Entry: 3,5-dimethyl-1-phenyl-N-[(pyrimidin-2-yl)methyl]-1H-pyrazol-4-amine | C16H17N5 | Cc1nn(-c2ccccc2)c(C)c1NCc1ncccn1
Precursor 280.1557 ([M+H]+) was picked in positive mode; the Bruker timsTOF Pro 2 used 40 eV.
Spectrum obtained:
Intense: 102.046 118.065 145.076 170.080 186.103 [C11H12N3+] 187.108
Moderate: 77.038 [C6H5+] 95.060 [C5H7N2+] 104.049 107.061 [C6H7N2+] 129.058 130.065 159.092 [C10H11N2+] 169.076 [C11H9N2+] 171.089 200.119 [C12H14N3+]
